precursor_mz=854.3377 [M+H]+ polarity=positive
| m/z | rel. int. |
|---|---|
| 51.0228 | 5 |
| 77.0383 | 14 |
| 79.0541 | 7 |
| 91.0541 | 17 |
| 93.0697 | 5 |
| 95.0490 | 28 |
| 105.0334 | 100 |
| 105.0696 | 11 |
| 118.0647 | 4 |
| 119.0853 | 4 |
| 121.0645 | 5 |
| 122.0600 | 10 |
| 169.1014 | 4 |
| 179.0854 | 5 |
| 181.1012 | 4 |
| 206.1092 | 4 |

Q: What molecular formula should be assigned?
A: C47H51NO14
Q: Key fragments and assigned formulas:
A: 122.0600 C7H8NO+, 105.0334 C7H5O+, 95.0490 C6H7O+, 93.0697 C7H9+, 91.0541 C7H7+, 79.0541 C6H7+, 77.0383 C6H5+
Q: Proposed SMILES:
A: CC(=O)OC1C(=O)C2(C)C(O)CC3OCC3(OC(C)=O)C2C(OC(=O)c2ccccc2)C2(O)CC(OC(=O)C(O)C(NC(=O)c3ccccc3)c3ccccc3)C(C)=C1C2(C)C
Q: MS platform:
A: Orbitrap ID-X
Q: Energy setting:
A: NCE 60
